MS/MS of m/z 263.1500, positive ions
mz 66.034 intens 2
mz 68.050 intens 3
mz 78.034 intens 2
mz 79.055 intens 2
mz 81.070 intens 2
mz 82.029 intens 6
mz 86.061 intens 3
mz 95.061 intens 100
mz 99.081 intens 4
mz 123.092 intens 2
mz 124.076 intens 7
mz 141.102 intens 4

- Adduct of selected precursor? [M+H]+
- Which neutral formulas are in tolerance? C13H26OS2 (+0.8 ppm), C13H18N4O2 (-1.0 ppm), C10H19FN4O3 (-5.3 ppm), C11H23N2O3P (-7.3 ppm); 11 CHNOPSFCl formulas within 10 ppm
- What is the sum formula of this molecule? C13H18N4O2
- Canonical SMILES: Cc1ccn(Cc2nc(C(C)C3CCCO3)no2)n1
- Name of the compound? 5-[(3-methyl-1H-pyrazol-1-yl)methyl]-3-[1-(oxolan-2-yl)ethyl]-1,2,4-oxadiazole
- Instrument: Bruker timsTOF Pro 2
- Collision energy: 40 eV
- Collision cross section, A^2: 158.2
